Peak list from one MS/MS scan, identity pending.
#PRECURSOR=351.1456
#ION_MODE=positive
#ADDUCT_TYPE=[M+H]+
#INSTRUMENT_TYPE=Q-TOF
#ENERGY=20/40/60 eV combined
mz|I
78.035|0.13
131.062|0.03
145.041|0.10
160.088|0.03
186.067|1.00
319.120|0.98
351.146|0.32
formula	C19H18N4O3
smiles	COC(=O)c1ccc(C)c(NC(=O)c2cnn(-c3ccccn3)c2C)c1
